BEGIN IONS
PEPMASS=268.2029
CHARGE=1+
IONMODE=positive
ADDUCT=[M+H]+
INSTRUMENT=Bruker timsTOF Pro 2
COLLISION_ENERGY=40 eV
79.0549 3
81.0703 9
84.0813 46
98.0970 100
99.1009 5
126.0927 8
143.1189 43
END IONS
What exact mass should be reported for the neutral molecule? 267.1947
What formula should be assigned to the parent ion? C14H26N3O2+
Which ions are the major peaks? 143.1189 C7H15N2O+, 98.0970 C6H12N+, 84.0813 C5H10N+
Interpret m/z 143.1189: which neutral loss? C7H11NO
Identify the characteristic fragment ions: 84.0813 = tetrahydropyridinium (piperidine type)
Q: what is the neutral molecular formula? C14H25N3O2
Which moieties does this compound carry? amide; primary amine; piperidine
Structure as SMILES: O=C(C)NC1CCCN(C(=O)C2(N)CCCCC2)C1
